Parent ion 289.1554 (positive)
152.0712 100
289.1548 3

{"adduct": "[M+H]+", "candidate_formulas": "C16H20N2O3 (+2.5 ppm), C14H17FN6 (-6.1 ppm), C13H24N2O3S (-9.2 ppm); 20 CHNOPSFCl formulas within 10 ppm", "formula": "C16H20N2O3", "precursor_ion": "C16H21N2O3+", "fragments": "152.0712 C8H10NO2+", "smiles": "COc1ccc(C)cc1NC(=O)c1c(C)noc1C(C)C", "name": "N-(2-methoxy-5-methylphenyl)-3-methyl-5-(propan-2-yl)-1,2-oxazole-4-carboxamide", "instrument": "Bruker timsTOF Pro 2", "collision_energy": "20 eV", "ccs": "169.7"}
